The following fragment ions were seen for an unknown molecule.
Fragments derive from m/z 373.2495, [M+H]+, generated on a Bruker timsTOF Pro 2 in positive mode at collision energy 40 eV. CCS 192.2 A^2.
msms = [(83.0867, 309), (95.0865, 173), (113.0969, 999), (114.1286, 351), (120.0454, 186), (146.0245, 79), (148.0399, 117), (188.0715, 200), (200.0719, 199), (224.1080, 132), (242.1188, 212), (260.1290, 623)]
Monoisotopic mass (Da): 372.2413. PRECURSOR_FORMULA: C22H33N2O3+. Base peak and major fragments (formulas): 260.1290 C15H18NO3+, 242.1188 C15H16NO2+, 200.0719 C12H10NO2+, 188.0715 C11H10NO2+, 120.0454 C7H6NO+, 114.1286 C7H16N+, 113.0969 C7H13O+, 83.0867 C6H11+. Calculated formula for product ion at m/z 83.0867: C6H11+. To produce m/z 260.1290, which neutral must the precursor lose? C7H15N. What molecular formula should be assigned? C22H32N2O3. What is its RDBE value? 8. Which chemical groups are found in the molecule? amide, benzene ring. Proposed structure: c1ccc(C(=O)N(C)C2CCCCC2)c(NC(=O)C2OCCC2C(C)C)c1.
